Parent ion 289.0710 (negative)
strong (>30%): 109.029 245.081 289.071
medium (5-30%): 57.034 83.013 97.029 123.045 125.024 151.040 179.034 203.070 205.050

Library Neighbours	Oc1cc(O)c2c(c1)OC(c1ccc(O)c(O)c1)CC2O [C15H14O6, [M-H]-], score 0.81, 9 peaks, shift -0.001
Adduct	[M-H]-
Neutral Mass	290.0790
Formula	C15H14O6
Fragments	245.081 C14H13O4-; 123.045 C7H7O2-; 109.029 C6H5O2-
Np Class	Shikimates and Phenylpropanoids / Flavonoids
Smiles	Oc1cc(O)c2c(c1)OC(c1ccc(O)c(O)c1)C(O)C2
Instrument	Orbitrap ID-X
Collision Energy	NCE 20/30/60 merged
